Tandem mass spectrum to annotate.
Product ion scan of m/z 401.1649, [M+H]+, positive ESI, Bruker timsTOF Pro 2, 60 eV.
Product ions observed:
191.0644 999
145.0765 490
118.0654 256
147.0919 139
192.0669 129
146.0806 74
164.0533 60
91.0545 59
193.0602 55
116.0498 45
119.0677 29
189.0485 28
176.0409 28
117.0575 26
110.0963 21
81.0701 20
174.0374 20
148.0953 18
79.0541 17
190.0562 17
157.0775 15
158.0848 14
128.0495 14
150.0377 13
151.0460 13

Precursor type [M+H]+; M(neutral) = 401.1649 - 1.0073 = 400.1576 Da.
For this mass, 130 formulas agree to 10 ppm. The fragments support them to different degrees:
C17H25FN4O4S -1.1 ppm, 100%
C15H19F3N8O2 -1.7 ppm, 100%
C20H24N4O3S +1.8 ppm, 100%
C12H20N10O6 +2.2 ppm, 100%
Fragment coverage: C20H24N4O3S equals C12H20N10O6. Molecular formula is C20H24N4O3S (+1.8 ppm, RDBE 11).
Interpreting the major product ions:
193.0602 C9H9N2O3+, loss of C11H16N2S
191.0644 C10H11N2S+, loss of C10H14N2O3
164.0533 C9H10NS+, loss of C11H15N3O3
147.0919 C9H11N2+, loss of C11H14N2O3S
145.0765 C9H9N2+, loss of C11H16N2O3S
118.0654 C8H8N+, loss of C12H17N3O3S
116.0498 C8H6N+, loss of C12H19N3O3S
91.0545 C7H7+, loss of C13H18N4O3S
Substructure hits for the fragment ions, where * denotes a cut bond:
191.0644 *CSc1nc(C)c(C)c(C)c1C#N
164.0533 *CSc1nc(C)c(C)c(C)c1*
147.0919 *c1nc(C)c(C)c(C)c1C#N
145.0765 *c1nc(C)c(C)c(C)c1C#N
Identified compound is 2-[(2-{3,5-dioxo-1,4-diazaspiro[5.5]undecan-1-yl}-2-oxoethyl)sulfanyl]-4,5,6-trimethylpyridine-3-carbonitrile; C20H24N4O3S; Cc1nc(SCC(=O)N2CC(=O)NC(=O)C23CCCCC3)c(C#N)c(C)c1C
